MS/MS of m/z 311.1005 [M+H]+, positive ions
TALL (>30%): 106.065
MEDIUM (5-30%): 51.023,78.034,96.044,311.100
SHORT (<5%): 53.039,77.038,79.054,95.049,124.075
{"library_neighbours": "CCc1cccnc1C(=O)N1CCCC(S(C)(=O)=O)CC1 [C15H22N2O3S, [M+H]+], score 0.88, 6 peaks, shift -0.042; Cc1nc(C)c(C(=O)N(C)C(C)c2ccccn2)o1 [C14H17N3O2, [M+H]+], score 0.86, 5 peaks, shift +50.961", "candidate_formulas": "C15H13F3N2O2 (+1.0 ppm), C7H16Cl2N10 (-1.4 ppm), C9H15FN4O7 (+2.4 ppm); 33 CHNOPSFCl formulas within 5 ppm", "formula": "C15H13F3N2O2", "fragments": "124.075 C7H10NO+; 106.065 C7H8N+; 78.034 C5H4N+", "name": "2-(2-pyridinyl)ethyl 3-(trifluoromethyl)phenylcarbamate", "smiles": "O=C(Nc1cccc(C(F)(F)F)c1)OCCc1ccccn1", "instrument": "Orbitrap ID-X, MSn scans merged into one pseudo-MS2", "collision_energy": "stepped or merged NCE 20/30/40/60"}
